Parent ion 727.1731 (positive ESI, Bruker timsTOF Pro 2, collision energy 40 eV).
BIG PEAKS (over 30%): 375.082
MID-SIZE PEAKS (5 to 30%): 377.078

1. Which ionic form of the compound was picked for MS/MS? [2M+Na]+
2. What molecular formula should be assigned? C16H20N2O3S2
